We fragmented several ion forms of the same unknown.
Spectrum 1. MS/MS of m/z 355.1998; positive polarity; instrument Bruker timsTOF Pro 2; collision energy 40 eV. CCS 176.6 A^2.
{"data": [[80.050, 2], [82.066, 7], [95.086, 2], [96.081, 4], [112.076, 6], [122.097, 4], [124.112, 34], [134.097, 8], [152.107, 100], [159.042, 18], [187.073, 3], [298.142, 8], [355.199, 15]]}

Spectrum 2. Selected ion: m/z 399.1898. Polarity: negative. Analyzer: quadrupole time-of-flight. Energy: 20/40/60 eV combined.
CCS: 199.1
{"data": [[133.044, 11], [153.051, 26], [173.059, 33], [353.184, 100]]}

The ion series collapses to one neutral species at 354.1925 from 355.1998 as [M+H]+; 354.1916 from 399.1898 as [M+HCOO]-.
formula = C19H25F3N2O
fragments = from the [M+HCOO]- precursor, 353.184 C19H24F3N2O-, 173.059 C9H8F3-, 153.051 C9H7F2-, 133.044 C9H6F-
smiles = CC(CNC(=O)C1CCN(C2CC2)CC1)c1ccc(C(F)(F)F)cc1
